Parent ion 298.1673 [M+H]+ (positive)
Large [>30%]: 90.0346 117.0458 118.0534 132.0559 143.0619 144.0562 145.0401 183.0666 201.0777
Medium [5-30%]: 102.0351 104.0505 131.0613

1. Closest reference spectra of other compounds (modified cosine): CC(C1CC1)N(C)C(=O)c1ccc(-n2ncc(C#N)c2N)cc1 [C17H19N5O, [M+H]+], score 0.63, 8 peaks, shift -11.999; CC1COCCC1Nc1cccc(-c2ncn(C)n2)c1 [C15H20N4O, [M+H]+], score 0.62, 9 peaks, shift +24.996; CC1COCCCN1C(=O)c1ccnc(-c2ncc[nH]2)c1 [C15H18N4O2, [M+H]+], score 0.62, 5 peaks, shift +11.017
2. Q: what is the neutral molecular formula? C16H19N5O
3. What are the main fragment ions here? 183.0666 C10H7N4+
4. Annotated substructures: alcohol; benzene ring; pyrimidine
5. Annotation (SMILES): Cc1nc2c3ccccc3nc(N(CCO)CC3CC3)n2n1
6. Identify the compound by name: 2-[(cyclopropylmethyl)({2-methyl-[1,2,4]triazolo[1,5-c]quinazolin-5-yl})amino]ethan-1-ol
7. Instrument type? Bruker timsTOF Pro 2
8. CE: 60 eV
9. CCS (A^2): 168.6
